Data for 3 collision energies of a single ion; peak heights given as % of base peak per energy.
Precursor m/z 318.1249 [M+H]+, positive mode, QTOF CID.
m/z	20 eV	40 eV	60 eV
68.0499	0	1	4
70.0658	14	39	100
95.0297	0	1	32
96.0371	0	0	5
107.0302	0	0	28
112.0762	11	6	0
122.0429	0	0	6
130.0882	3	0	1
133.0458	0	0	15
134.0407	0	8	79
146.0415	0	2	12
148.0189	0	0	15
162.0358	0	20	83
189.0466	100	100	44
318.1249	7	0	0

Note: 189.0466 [C10H6FN2O+] is the top peak at low CE, replaced by 70.0658 [C4H8N+] once the energy is high.
fragments: 189.0466 C10H6FN2O+, 146.0415 C9H5FN+, 112.0762 C6H10NO+, 95.0297 C6H4F+, 70.0658 C4H8N+
formula: C16H16FN3O3
name: 1-acetylpyrrolidin-3-yl 3-(4-fluorophenyl)-1H-pyrazole-4-carboxylate
smiles: CC(=O)N1CCC(OC(=O)c2c[nH]nc2-c2ccc(F)cc2)C1
